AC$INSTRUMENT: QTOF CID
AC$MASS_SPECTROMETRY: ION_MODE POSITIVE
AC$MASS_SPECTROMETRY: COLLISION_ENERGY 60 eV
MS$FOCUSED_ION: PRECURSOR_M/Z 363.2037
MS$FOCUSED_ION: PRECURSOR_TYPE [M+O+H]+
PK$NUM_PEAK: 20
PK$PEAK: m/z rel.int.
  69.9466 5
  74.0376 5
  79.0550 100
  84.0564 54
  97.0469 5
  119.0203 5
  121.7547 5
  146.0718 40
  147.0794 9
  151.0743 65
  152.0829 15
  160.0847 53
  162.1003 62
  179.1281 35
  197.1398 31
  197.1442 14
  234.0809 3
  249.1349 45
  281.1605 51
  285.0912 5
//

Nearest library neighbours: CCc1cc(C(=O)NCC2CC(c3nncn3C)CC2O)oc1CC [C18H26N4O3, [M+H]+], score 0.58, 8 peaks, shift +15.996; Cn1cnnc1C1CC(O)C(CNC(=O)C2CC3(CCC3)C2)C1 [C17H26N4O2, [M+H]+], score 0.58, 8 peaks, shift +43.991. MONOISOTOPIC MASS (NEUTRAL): 346.2005. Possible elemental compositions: C13H29F3N4OS (+0.3 ppm), C18H26N4O3 (+2.9 ppm), C15H30ClF3N2O (+4.7 ppm); 26 CHNOPSFCl formulas within 10 ppm. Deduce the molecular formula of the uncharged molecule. C18H26N4O3. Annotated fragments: 197.1398 C9H17N4O+; 151.0743 C9H11O2+; 146.0718 C8H8N3+; 84.0564 C3H6N3+; 79.0550 C6H7+. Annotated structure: Cc1oc(C(C)C)cc1C(=O)NCC1CC(c2nncn2C)CC1O.
